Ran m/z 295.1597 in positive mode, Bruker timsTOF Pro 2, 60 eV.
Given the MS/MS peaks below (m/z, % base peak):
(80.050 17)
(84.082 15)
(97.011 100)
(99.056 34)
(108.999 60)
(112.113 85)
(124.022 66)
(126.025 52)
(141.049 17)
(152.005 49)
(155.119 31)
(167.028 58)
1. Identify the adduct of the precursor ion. [M+H]+
2. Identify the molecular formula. C14H22N4OS
3. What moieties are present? tertiary amine, urea, thioether, pyridine, piperidine
4. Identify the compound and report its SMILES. CSc1ccc(NC(=O)NCCN2CCCCC2)nc1
5. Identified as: 3-[5-(methylsulfanyl)pyridin-2-yl]-1-[2-(piperidin-1-yl)ethyl]urea
